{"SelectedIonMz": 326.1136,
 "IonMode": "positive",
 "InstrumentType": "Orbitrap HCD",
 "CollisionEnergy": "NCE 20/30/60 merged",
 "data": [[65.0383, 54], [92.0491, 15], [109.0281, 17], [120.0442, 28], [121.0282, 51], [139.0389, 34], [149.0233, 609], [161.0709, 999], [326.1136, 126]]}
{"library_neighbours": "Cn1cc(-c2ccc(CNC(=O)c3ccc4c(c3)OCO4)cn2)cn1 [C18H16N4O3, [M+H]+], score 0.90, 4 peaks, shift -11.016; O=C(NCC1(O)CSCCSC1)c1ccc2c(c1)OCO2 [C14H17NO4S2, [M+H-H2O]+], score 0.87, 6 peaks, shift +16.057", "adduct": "[M+H]+", "formula": "C17H15N3O4", "fragments": "161.0709 C9H9N2O+, 149.0233 C8H5O3+, 65.0383 C5H5+", "rdbe": "12", "smiles": "c1(-c2ccco2)cc(CNC(=O)c2ccc3c(c2)OCO3)nn1C"}
